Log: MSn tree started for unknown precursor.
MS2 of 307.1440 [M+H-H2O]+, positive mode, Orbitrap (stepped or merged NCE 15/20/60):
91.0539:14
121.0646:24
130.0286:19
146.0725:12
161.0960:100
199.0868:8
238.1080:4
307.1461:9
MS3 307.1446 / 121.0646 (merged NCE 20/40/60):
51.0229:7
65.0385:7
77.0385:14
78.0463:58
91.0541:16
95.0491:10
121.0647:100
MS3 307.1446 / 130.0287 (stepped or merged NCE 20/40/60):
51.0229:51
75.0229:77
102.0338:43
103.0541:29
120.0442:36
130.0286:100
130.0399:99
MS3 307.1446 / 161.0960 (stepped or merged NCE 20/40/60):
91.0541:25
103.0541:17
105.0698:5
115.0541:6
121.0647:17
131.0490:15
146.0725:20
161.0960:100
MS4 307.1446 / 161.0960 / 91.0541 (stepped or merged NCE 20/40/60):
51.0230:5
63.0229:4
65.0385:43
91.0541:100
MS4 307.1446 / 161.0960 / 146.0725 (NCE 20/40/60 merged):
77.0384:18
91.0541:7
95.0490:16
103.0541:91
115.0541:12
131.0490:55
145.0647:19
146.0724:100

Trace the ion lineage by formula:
C19H19N2O2+, minus C11H10N2O gives C8H9O+
C19H19N2O2+, minus C11H15NO gives C8H4NO+
C19H19N2O2+, minus C8H6N2O gives C11H13O+, minus C4H6O gives C7H7+
C19H19N2O2+, minus C8H6N2O gives C11H13O+, minus CH3 gives C10H10O+
Q: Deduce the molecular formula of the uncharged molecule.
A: C19H20N2O3
Q: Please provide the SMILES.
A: COc1ccc(CC(C)(O)CNC(=O)c2cccc(C#N)c2)cc1
